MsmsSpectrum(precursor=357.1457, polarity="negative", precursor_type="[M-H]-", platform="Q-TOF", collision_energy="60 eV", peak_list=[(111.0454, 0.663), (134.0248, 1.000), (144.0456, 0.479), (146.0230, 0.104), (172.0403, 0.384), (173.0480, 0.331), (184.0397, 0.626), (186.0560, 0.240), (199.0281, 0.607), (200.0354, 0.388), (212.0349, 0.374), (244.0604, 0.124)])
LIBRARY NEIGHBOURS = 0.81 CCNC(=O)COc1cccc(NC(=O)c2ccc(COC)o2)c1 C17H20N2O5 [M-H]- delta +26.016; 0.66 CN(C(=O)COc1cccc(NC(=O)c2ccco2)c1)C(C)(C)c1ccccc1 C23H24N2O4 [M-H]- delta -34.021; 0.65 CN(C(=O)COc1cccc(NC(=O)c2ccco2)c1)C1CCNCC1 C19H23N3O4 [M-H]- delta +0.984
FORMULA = C19H22N2O5
GROUPS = amide; methoxy; benzene ring; pyrrolidine; furan
SMILES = COCc1ccc(C(=O)Nc2cccc(OCC(=O)N3CCCC3)c2)o1
